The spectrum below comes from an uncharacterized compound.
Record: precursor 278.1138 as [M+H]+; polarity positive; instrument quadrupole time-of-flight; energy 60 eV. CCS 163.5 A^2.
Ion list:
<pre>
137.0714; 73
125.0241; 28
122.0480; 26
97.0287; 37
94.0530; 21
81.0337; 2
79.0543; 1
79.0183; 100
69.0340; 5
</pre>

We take [M+H]+, so the intact neutral weighs 278.1138 - 1.0073 = 277.1065 Da.
Only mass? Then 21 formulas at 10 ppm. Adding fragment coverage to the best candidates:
C13H15N3O4 +1.0 ppm, 100%
C10H16FN3O5 -3.2 ppm, 100%
C8H16ClN7O2 +4.1 ppm, 100%
C11H20NO5P -5.0 ppm, 100%
Parsimony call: C13H15N3O4 (+1.0 ppm, RDBE 8) beats C10H16FN3O5, which covers the fragments equally but needs more heteroatom kinds.
Product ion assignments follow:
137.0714 C7H9N2O+, loss of C6H7NO3
125.0241 C6H5O3+, loss of C7H11N3O
122.0480 C6H6N2O+, loss of C7H10NO3
97.0287 C5H5O2+, loss of C8H11N3O2
79.0183 C5H3O+, loss of C8H13N3O3
For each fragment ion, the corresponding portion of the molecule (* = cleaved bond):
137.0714 *C(=O)c1cc(C(C)C)[nH]n1
125.0241 *Cc1ccc(C(=O)O)o1
97.0287 *C(=O)c1ccc(*)o1
79.0183 *Cc1ccc(*)o1
Assigned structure CC(C)c1cc(C(=O)NCc2ccc(C(=O)O)o2)n[nH]1; molecular formula C13H15N3O4.
